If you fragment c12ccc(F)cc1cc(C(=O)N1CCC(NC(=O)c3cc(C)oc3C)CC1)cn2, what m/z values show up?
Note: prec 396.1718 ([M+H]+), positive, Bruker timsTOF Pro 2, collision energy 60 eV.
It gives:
high (30-100%) at m/z 123.045 146.041 [C9H5FN+].
mid (5-30%) at m/z 81.034 148.057 [C9H7FN+] 174.036 [C10H5FNO+] 176.052 [C10H7FNO+].
low (0-5%) at m/z 95.050 [C6H7O+] 119.030 126.035 154.041.
CCS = 201.3
